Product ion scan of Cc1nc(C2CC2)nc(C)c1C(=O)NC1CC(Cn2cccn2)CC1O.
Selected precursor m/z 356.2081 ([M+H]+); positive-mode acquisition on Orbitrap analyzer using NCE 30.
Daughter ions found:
- 175.0867 = 100% <C10H11N2O+>
- 69.0446 = 28% <C3H5N2+>
- 79.0541 = 15% <C6H7+>
- 147.0917 = 15% <C9H11N2+>
- 192.1134 = 5% <C10H14N3O+>
- 338.1982 = 5% <C19H24N5O+>
- 356.2079 = 2% <C19H26N5O2+>
